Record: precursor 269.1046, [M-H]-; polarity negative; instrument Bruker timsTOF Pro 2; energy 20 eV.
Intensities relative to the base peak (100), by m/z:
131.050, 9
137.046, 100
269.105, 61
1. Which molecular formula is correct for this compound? C14H14N4O2
2. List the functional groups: amide; benzene ring; furan
3. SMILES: Cc1ccc2oc(C(=O)NCCc3nnc[nH]3)cc2c1
